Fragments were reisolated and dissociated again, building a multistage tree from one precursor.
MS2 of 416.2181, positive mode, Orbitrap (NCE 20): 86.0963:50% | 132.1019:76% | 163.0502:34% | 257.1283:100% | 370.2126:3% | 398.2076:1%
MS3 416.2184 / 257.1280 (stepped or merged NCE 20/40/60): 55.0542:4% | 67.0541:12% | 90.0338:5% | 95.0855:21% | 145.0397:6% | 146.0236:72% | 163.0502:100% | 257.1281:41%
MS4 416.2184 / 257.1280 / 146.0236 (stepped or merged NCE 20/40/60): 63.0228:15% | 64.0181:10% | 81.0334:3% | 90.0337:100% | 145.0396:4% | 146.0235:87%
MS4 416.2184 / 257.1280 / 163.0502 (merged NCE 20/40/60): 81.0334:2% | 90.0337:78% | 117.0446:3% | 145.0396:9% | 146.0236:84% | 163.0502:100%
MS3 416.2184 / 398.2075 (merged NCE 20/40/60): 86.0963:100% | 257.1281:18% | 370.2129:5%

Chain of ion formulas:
C22H30N3O5+, minus C7H13NO3 gives C15H17N2O2+, minus C7H13N gives C8H4NO2+
C22H30N3O5+, minus C7H13NO3 gives C15H17N2O2+, minus C7H10 gives C8H7N2O2+
C22H30N3O5+, minus H2O gives C22H28N3O4+
Precursor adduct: [M+H]+. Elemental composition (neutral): C22H29N3O5. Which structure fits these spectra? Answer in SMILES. CC(C)CC(NC(=O)C1CCC(Cn2c(=O)[nH]c3ccccc3c2=O)CC1)C(=O)O.
